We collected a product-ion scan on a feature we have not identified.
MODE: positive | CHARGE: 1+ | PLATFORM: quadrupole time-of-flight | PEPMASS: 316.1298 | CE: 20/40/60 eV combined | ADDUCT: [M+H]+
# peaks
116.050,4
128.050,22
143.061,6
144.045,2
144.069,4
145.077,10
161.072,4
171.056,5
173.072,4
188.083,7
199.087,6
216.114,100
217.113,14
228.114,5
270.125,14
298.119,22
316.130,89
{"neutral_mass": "315.1219", "precursor_ion": "C16H18N3O4+", "neutral_losses": "H2O (water) to 298.119", "formula": "C16H17N3O4", "rdbe": "10", "groups": "carboxylic acid; amide; benzene ring; pyridine", "smiles": "CCNC(=O)c1cc(NC(=O)CCC(=O)O)nc2ccccc12"}
